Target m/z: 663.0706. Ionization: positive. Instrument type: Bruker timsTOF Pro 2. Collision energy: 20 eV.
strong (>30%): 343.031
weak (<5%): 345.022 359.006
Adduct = [2M+Na]+
Neutral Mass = 320.0402
Formula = C13H12N4O2S2
Rdbe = 10
